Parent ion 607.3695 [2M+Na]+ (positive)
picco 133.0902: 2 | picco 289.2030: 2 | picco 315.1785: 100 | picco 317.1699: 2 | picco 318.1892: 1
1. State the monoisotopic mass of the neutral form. 292.1899
2. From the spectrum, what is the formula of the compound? C15H24N4O2
3. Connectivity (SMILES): CCC(=O)NC1CCCN(Cc2nc(O)cc(CC)n2)C1
4. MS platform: Bruker timsTOF Pro 2
5. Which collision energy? 40 eV
6. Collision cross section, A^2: 248.3
